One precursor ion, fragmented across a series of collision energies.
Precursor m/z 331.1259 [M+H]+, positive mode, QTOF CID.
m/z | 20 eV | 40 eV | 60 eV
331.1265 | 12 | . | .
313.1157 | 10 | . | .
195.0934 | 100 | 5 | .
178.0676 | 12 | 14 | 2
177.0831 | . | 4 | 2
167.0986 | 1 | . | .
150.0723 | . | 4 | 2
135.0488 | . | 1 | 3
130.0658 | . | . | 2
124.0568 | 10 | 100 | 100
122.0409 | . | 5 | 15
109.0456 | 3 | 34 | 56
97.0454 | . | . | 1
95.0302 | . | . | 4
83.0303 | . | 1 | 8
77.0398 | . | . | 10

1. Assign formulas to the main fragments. 313.1157 C18H15F2N2O+; 195.0934 C10H12FN2O+
2. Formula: C18H16F2N2O2
3. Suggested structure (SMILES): N(C(=O)Cc1ccccc1F)C1CCN(c2ccccc2F)C1=O
